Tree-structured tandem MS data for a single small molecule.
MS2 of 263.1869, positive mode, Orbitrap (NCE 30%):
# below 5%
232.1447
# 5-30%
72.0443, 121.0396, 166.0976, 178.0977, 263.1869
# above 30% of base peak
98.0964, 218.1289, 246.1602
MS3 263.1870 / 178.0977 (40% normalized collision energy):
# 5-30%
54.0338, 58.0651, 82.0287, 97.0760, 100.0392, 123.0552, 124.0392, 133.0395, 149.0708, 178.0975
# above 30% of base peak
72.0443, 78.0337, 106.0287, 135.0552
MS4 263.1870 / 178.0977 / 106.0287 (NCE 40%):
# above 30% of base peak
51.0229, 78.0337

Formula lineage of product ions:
C14H23N4O+, minus C5H11N gives C9H12N3O+, minus C3H8N2 gives C6H4NO+
Adduct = [M+H]+
Formula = C14H22N4O
Smiles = CN(C)C(=O)c1ccc(N2CCC(CCN)C2)nc1
